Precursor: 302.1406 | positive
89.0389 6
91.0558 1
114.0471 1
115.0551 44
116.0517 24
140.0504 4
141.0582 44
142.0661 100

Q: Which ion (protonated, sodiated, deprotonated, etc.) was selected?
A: [M+H]+
Q: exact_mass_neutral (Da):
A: 301.1327
Q: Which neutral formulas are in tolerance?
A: C18H15N5 (+1.9 ppm), C11H25Cl2N3O2 (+3.1 ppm), C13H21FN3O2P (-7.4 ppm); 29 CHNOPSFCl formulas within 10 ppm
Q: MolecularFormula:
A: C18H15N5
Q: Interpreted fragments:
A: 142.0661 C10H8N+; 141.0582 C10H7N+; 140.0504 C10H6N+; 89.0389 C7H5+
Q: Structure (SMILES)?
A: c1cc(NCc2cccc3cccnc23)cc(-c2nnc[nH]2)c1
Q: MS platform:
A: Bruker timsTOF Pro 2
Q: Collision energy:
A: 60 eV
Q: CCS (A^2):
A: 171.3
